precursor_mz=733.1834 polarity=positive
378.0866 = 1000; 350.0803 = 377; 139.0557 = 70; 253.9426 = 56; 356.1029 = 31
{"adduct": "[2M+Na]+", "neutral_mass": "355.0966", "formula": "C16H16F3N3OS", "smiles": "Cc1nnsc1C(=O)NC1CCCC1c1ccccc1C(F)(F)F", "instrument": "Bruker timsTOF Pro 2", "collision_energy": "stepped 20/40/60 eV", "ccs": "243.2"}
